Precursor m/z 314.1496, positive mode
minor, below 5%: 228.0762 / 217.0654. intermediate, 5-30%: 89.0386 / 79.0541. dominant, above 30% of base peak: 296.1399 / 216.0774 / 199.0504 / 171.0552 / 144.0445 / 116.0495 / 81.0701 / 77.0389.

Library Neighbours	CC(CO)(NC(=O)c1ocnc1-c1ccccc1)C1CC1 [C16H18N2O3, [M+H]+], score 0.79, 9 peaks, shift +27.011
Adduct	[M+H]+
Candidate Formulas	C17H19N3O3 (-1.0 ppm), C8H21FN7O3P (-1.4 ppm), C13H15N9O (+7.6 ppm); 35 CHNOPSFCl formulas within 10 ppm
Formula	C17H19N3O3
Fragments	296.1399 C17H18N3O2+; 216.0774 C11H10N3O2+; 199.0504 C11H7N2O2+; 171.0552 C10H7N2O+; 81.0701 C6H9+; 79.0541 C6H7+; 77.0389 C6H5+
Diagnostic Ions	77.0389 = phenyl
Smiles	O=C(NCC1(O)CCCC1)c1cnc(Oc2ccccc2)cn1
Name	N-[(1-hydroxycyclopentyl)methyl]-5-phenoxypyrazine-2-carboxamide
Instrument	Bruker timsTOF Pro 2
Collision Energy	20/40/60 eV combined
Ccs	180.2
